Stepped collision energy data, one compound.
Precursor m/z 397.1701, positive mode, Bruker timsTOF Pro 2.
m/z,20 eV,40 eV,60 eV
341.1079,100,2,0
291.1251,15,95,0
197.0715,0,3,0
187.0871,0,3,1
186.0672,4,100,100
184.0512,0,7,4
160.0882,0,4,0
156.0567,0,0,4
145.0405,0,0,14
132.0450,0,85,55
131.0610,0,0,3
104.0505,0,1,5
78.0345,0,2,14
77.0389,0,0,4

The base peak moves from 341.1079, C17H17N4O2S+, at the lowest energy to 186.0672, C10H8N3O+, at the highest.
ADDUCT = [M+H]+
FRAGMENTS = 341.1079 C17H17N4O2S+, 291.1251 C17H15N4O+, 186.0672 C10H8N3O+, 132.0450 C8H6NO+, 78.0345 C5H4N+
FORMULA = C21H24N4O2S
SMILES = Cc1c(C(=O)Nc2cccc(CS(=O)C(C)(C)C)c2)cnn1-c1ccccn1
